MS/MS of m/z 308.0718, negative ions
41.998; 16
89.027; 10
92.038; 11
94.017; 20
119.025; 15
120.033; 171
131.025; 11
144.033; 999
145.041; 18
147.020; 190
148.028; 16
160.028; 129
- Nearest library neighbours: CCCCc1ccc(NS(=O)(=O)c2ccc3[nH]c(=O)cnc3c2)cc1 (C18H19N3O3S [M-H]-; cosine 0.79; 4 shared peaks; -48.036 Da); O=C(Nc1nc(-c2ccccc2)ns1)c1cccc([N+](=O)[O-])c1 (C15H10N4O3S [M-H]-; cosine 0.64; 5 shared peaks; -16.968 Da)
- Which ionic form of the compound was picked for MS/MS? [M-H]-
- Uncharged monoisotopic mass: 309.0783
- MolecularFormula: C13H15N3O4S
- Elemental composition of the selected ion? C13H14N3O4S-
- Which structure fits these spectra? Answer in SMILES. O=c1cnc2cc(S(=O)(=O)N3CCCC(O)C3)ccc2[nH]1
- Instrument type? Orbitrap ID-X
- Which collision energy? NCE 60%
